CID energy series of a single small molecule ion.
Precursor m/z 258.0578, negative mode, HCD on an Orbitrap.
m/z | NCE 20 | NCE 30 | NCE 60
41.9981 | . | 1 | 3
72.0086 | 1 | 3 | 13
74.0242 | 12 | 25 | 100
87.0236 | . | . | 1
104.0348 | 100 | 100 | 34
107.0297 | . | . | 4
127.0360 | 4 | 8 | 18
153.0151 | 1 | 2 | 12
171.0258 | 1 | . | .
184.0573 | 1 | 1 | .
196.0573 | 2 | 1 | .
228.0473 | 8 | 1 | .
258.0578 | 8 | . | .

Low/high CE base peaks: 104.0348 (C3H6NO3-) / 74.0242 (C2H4NO2-).
ADDUCT	[M-H]-
FRAGMENTS	127.0360 C7H5F2-; 104.0348 C3H6NO3-; 74.0242 C2H4NO2-; 72.0086 C2H2NO2-
FORMULA	C11H11F2NO4
SMILES	O=C(Cc1ccc(F)c(F)c1)NC(CO)C(=O)O
